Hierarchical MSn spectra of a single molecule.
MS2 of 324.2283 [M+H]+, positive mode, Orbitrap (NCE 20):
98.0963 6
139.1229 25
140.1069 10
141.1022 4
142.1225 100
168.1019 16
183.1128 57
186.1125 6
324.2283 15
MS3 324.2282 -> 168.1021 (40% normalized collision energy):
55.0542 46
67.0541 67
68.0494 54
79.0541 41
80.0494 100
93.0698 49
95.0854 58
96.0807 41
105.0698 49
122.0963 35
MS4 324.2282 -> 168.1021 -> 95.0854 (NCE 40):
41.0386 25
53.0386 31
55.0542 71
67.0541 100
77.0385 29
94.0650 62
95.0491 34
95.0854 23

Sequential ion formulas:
C17H30N3O3+ -(C8H16N2O)-> C9H14NO2+ -(C2H3NO2)-> C7H11+
What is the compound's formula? C17H29N3O3. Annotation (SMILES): CC(=O)N1CCC(NC(=O)N2CCC(C3CCOC3)C2)C(C)C1.
